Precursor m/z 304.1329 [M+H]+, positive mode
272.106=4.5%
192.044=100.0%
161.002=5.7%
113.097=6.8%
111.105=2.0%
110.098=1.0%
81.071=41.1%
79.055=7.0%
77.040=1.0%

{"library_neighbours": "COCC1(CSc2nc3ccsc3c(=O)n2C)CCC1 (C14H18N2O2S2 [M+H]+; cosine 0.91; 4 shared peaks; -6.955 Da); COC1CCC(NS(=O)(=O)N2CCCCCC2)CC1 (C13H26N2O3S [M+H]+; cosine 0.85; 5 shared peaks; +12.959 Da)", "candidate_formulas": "C12H21N3O4S (+1.1 ppm), C13H17N7S (-3.3 ppm), C15H20F3NS (-4.1 ppm), C12H24ClF2NOS (+6.9 ppm); 40 CHNOPSFCl formulas within 10 ppm", "formula": "C12H21N3O4S", "precursor_ion": "C12H22N3O4S+", "smiles": "COC1CCC(N(C)S(=O)(=O)c2c(N)noc2C)CC1", "instrument": "Bruker timsTOF Pro 2", "collision_energy": "20 eV", "ccs": "171.0"}
